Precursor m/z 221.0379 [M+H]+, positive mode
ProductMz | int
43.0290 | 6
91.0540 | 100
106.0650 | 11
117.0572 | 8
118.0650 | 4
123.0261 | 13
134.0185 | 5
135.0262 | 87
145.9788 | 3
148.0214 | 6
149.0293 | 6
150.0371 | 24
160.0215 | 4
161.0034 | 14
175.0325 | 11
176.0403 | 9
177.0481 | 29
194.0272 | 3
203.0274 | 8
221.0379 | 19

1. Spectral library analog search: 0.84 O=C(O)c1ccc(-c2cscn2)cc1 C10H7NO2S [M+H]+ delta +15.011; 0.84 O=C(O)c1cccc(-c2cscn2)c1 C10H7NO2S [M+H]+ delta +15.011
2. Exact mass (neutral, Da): 220.0306
3. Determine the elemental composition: C10H8N2O2S
4. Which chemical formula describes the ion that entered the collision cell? C10H9N2O2S+
5. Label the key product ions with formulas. 177.0481 C9H9N2S+, 176.0403 C9H8N2S+, 175.0325 C9H7N2S+
6. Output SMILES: Nc1nc(-c2ccc(C(=O)O)cc2)cs1
7. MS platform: Orbitrap ID-X
8. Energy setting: NCE 45%
